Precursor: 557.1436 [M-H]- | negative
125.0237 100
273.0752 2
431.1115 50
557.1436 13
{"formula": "C31H26O10", "fragments": "431.1115 C25H19O7-, 125.0237 C6H5O3-", "smiles": "COc1ccc(C2Oc3cc(O)cc(O)c3C(=O)C2c2c(O)cc3c(c2O)CC(O)C(c2ccc(O)cc2)O3)cc1", "instrument": "Orbitrap ID-X", "collision_energy": "20% (normalized)"}
